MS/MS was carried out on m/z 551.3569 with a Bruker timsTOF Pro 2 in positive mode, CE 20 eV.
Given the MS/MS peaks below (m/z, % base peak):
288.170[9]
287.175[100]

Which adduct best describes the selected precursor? [2M+Na]+
Elemental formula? C15H24N2O2
Rings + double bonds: 5
